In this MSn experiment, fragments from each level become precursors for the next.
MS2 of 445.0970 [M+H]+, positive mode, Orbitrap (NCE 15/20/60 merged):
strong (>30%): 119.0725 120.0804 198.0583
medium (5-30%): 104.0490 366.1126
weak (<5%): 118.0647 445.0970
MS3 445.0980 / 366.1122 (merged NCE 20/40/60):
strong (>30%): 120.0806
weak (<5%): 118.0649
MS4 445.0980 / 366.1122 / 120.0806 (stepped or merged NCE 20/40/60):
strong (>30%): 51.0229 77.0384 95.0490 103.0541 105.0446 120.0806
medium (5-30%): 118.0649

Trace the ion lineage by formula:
C22H22ClN2O4S+, minus CH3O2S gives C21H19ClN2O2+, minus C13H9ClNO2 gives C8H10N+
Question: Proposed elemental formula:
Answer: C22H21ClN2O4S
Question: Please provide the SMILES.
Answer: CC(C(=O)Nc1cc(Cl)ccc1Oc1ccccc1)N(c1ccccc1)S(C)(=O)=O
